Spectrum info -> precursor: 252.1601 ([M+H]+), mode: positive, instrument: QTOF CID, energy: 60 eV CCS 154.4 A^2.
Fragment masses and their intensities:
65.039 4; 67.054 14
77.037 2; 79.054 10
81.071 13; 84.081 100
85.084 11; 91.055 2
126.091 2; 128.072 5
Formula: C14H21NO3
Smiles: O=C(O)CC1CCCCN1C(=O)CC1C=CCC1
Name: 2-{1-[2-(cyclopent-2-en-1-yl)acetyl]piperidin-2-yl}acetic acid
